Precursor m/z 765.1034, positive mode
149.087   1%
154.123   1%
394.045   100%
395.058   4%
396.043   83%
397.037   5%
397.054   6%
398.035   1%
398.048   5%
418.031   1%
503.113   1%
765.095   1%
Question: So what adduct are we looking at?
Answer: [2M+Na]+
Question: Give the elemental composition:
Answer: C16H22BrNO2S
Question: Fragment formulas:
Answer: 394.045 C16H22BrNNaO2S+
Question: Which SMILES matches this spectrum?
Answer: Cc1cc(SCC(=O)N2CCC(C)C2CO)c(C)cc1Br
Question: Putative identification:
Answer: 2-[(4-bromo-2,5-dimethylphenyl)sulfanyl]-1-[2-(hydroxymethyl)-3-methylpyrrolidin-1-yl]ethan-1-one
Question: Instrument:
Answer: Bruker timsTOF Pro 2
Question: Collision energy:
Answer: 20/40/60 eV combined
Question: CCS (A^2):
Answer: 248.8
